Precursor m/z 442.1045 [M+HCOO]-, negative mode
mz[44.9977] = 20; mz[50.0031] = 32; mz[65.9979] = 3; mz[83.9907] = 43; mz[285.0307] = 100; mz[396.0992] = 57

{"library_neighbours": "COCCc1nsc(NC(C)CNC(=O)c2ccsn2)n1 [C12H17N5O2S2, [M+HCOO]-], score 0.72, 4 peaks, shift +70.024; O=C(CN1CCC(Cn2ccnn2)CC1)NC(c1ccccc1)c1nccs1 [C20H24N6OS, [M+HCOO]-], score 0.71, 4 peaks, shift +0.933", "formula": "C18H18F3N3O2S", "fragments": "396.0992 C18H17F3N3O2S-; 50.0031 C3N-", "rdbe": "10", "name": "N2-CYCLOPENTYL-N4-{[3-(TRIFLUOROMETHYL)PHENYL]METHYL}-1,3-THIAZOLE-2,4-DICARBOXAMIDE", "smiles": "O=C(NCc1cccc(C(F)(F)F)c1)c1csc(C(=O)NC2CCCC2)n1", "instrument": "Orbitrap ID-X", "collision_energy": "stepped or merged NCE 15/20/60"}
